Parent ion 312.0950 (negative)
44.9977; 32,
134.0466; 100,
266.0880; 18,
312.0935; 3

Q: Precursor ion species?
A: [M+HCOO]-
Q: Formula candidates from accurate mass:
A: C10H13N5O4 (+0.2 ppm), C10H21NO3S2 (+1.9 ppm), C7H14FN5O5 (-4.1 ppm), C12H20Cl2FN (+4.2 ppm); 7 CHNOPSFCl formulas within 5 ppm
Q: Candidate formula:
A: C10H13N5O4
Q: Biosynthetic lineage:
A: Carbohydrates > Nucleosides > Purine nucleos(t)ides
Q: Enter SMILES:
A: Nc1ncnc2c1ncn2C1OC(CO)C(O)C1O
Q: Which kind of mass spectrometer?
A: Orbitrap ID-X
Q: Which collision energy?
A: NCE 15%
